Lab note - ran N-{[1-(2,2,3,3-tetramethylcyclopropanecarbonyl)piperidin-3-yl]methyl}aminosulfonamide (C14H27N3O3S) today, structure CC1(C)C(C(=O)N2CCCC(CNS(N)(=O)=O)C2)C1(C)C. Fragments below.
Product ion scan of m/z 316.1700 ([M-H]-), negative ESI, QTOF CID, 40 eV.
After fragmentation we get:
77.966 = 7%; 78.974 = 16%; 79.982 = 16%; 94.993 = 35%; 190.065 = 3%; 192.081 = 100%; 316.171 = 22%
Collision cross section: 176.7
